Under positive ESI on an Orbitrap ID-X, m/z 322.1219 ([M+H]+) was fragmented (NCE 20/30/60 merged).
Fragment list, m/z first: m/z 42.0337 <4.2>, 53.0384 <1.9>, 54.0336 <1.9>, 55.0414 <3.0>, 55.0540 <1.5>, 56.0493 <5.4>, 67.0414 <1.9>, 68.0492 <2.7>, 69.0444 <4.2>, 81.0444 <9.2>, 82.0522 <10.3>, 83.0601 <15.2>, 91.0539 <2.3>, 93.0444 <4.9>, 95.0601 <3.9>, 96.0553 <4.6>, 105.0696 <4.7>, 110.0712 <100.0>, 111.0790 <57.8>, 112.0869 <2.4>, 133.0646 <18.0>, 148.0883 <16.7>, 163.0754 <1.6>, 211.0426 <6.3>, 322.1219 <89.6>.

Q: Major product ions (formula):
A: 148.0883 C10H12O+, 133.0646 C9H9O+, 111.0790 C5H9N3+, 110.0712 C5H8N3+, 83.0601 C4H7N2+
Q: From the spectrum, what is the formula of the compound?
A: C15H19N3O3S
Q: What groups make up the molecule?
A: sulfonamide, benzene ring, pyrazole
Q: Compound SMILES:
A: CN(c1ccn(C)n1)S(=O)(=O)c1ccc2c(c1)CC(C)(C)O2
